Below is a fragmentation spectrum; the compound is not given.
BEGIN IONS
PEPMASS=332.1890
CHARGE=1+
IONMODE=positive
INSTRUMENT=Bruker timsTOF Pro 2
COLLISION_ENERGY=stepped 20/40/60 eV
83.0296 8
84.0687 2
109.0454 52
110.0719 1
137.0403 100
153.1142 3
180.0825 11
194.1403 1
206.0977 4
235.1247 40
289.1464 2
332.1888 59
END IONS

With [M+H]+ as the ion type, we get M = 332.1890 - 1.0073 = 331.1817.
24 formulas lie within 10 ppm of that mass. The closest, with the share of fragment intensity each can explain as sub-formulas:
C14H23F2N5O2 -0.8 ppm, 80%
C15H27FN3O2P -2.3 ppm, 80%
C17H22FN5O +2.7 ppm, 100%
C20H21N5 +6.1 ppm, 73%
C14H26FN5OS -7.5 ppm, 80%
Fragment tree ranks C17H22FN5O first (+2.7 ppm, RDBE 9).
Breaking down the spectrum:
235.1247 C13H16FN2O+, loss of C4H7N3
206.0977 C12H13FNO+, loss of C5H10N4
180.0825 C10H11FNO+, loss of C7H12N4
137.0403 C8H6FO+, loss of C9H17N5
109.0454 C7H6F+, loss of C10H17N5O; fluorobenzyl
Proposed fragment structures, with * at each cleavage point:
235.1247 *CN1CCN(C(=O)c2ccc(C)c(F)c2)CC1
206.0977 *CCN(CC*)C(=O)c1ccc(C)c(F)c1
137.0403 *C(=O)c1ccc(C)c(F)c1
109.0454 *c1ccc(C)c(F)c1
Candidate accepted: CCc1nc(CN2CCN(C(=O)c3ccc(C)c(F)c3)CC2)n[nH]1, C17H22FN5O.
